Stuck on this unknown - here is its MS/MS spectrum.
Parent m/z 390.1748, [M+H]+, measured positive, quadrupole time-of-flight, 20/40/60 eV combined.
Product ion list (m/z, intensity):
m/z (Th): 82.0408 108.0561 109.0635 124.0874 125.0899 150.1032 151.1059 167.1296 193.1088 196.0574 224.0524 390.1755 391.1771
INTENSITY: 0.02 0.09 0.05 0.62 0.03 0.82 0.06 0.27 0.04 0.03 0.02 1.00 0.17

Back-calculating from [M+H]+, 390.1748 - 1.0073 yields a neutral mass of 389.1675 Da.
Of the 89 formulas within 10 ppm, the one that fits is C19H21F2N5O2 (+3.1 ppm, RDBE 11).
My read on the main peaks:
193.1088 C9H13N4O+, loss of C10H9F2NO
167.1296 C8H15N4+, loss of C11H7F2NO2
124.0874 C6H10N3+, loss of C13H12F2N2O2
108.0561 C5H6N3+, loss of C14H16F2N2O2
Structural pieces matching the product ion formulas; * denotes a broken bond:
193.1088 *C(=O)NC(C)c1nnc2n1CCCC2
167.1296 *NC(C)c1nnc2n1CCCC2
124.0874 *c1nnc2n1CCCC2
Compound: CC(NC(=O)C1CCN(c2ccc(F)c(F)c2)C1=O)c1nnc2n1CCCC2; Formula: C19H21F2N5O2
